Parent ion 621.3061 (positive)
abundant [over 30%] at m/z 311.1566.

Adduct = [2M+H]+
Neutral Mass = 310.1493
Formula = C16H20F2N2O2
Instrument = Bruker timsTOF Pro 2
Collision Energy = 20 eV
Ccs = 240.8
